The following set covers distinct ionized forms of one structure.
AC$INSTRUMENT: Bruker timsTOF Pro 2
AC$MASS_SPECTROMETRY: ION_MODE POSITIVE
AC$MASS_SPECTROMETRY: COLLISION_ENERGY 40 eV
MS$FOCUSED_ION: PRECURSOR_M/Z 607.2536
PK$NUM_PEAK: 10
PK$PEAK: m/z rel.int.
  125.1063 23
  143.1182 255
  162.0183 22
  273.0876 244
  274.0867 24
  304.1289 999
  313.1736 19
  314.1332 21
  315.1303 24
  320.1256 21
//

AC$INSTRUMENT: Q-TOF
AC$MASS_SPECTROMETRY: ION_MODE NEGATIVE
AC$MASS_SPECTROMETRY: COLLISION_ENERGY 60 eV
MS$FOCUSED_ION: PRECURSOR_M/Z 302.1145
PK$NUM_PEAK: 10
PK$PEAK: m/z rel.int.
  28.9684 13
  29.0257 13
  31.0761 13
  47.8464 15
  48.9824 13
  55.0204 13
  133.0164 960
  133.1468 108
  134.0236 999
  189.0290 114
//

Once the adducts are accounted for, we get 303.1232 from 607.2536 as [2M+H]+; 303.1218 from 302.1145 as [M-H]-.
1. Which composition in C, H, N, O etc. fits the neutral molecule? C15H17N3O4
2. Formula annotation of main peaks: from the [M-H]- precursor, 189.0290 C9H5N2O3-; 134.0236 C7H4NO2-; 133.0164 C7H3NO2-
3. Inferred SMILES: c1cc2oc(=O)[nH]c2cc1C(=O)N1CCCC(C(=O)NC)C1
